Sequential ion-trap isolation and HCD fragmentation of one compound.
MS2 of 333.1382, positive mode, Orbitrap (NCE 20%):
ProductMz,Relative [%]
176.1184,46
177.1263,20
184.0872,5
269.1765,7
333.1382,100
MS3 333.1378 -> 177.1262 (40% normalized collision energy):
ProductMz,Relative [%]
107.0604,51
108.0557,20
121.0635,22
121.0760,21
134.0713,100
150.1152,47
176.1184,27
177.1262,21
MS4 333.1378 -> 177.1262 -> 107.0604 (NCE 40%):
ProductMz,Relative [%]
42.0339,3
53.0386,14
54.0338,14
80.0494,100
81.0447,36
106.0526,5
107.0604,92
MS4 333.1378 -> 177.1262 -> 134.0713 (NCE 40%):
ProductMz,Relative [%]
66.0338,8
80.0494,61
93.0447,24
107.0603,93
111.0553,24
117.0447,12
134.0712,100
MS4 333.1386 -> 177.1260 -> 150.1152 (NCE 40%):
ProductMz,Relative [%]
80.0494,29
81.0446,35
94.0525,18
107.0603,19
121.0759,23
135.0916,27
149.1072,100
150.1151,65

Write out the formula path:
C16H21N4O2S+ -(C6H6NO2S)-> C10H15N3+ -(C4H8N)-> C6H7N2+
C16H21N4O2S+ -(C6H6NO2S)-> C10H15N3+ -(C3H7)-> C7H8N3+
C16H21N4O2S+ -(C6H6NO2S)-> C10H15N3+ -(CHN)-> C9H14N2+
Question: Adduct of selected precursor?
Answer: [M+H]+
Question: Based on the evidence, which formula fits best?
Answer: C16H20N4O2S
Question: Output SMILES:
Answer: Cc1ccc(S(=O)(=O)Nc2ccc(N3CCCCC3)nc2)cn1
